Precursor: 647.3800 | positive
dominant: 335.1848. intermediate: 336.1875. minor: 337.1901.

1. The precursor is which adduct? [2M+Na]+
2. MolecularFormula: C18H24N4O
3. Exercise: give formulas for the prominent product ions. 335.1848 C18H24N4NaO+
4. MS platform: Bruker timsTOF Pro 2
5. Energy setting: 20/40/60 eV combined
6. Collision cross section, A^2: 263.3
